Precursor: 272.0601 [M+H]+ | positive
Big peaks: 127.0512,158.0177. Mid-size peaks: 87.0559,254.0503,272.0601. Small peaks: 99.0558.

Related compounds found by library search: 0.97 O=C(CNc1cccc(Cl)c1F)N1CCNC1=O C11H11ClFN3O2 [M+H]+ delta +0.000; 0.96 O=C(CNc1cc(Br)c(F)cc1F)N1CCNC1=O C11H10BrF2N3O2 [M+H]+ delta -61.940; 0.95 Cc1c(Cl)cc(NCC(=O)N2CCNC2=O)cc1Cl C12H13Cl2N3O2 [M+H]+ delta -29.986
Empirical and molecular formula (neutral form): C11H11ClFN3O2
What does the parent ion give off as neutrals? H2O (water) to 254.0503
Unsaturation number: 7
Putative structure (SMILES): O=C(CNc1ccc(F)c(Cl)c1)N1CCNC1=O
Instrument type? Bruker timsTOF Pro 2
Energy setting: 20 eV
CCS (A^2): 159.2
